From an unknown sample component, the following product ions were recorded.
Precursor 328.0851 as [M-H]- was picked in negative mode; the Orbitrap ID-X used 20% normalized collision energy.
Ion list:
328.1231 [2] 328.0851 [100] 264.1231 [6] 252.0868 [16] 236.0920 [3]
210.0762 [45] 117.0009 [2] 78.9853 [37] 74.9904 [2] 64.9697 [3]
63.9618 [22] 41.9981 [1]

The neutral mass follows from [M-H]- as 328.0851 + 1.0073 = 329.0924 Da.
Neutral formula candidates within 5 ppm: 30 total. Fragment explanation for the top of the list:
C12H21F2NO3S2 -2.2 ppm, 100%
C14H19NO6S -2.8 ppm, 100%
C12H18F3NO4S +4.6 ppm, 93%
Candidate C14H19NO6S preferred (-2.8 ppm, RDBE 6); candidates such as C12H21F2NO3S2 achieve the same coverage only with more heteroatom kinds.
Product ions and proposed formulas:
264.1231 C14H18NO4-, loss of sulfur dioxide (O2S)
236.0920 C12H14NO4-, loss of C2H4O2S
210.0762 C10H12NO4-, loss of C4H6O2S
78.9853 CH3O2S-, loss of C13H15NO4
64.9697 HO2S-, loss of C14H17NO4
63.9618 O2S-, loss of C14H18NO4
Which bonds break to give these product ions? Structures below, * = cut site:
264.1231 *CCC(C*)NC(=O)c1cc(OC)c(OC)c(OC)c1
210.0762 *NC(=O)c1cc(OC)c(OC)c(OC)c1
We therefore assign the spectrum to COc1cc(C(=O)NC2CCS(=O)(=O)C2)cc(OC)c1OC, a compound of formula C14H19NO6S.
